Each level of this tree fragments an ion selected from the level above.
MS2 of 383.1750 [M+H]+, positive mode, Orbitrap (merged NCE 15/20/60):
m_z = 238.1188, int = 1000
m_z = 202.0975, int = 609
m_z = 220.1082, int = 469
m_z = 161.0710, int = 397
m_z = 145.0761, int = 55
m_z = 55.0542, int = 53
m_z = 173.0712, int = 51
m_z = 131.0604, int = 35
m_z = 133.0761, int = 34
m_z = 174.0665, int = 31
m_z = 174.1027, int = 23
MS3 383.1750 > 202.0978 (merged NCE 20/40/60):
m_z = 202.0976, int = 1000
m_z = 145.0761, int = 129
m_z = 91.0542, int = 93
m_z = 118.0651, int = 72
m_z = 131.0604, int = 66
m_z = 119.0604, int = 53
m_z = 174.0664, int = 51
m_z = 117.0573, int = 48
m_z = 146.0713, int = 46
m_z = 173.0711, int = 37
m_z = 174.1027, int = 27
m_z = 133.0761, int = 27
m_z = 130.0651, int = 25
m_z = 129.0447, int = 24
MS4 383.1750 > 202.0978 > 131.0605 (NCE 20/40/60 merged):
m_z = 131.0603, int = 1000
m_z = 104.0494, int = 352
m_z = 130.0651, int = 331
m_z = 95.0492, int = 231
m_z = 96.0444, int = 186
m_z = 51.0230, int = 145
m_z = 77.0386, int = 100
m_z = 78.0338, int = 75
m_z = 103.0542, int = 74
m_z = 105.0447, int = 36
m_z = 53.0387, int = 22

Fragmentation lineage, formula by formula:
C17H27N4O4S+ -(C6H15NO3S)-> C11H12N3O+ -(C3H5NO)-> C8H7N2+
1. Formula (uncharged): C17H26N4O4S
2. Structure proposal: CC(=O)NCC1CCn2ncc(C(=O)NS(=O)(=O)C3CCCCC3)c2C1
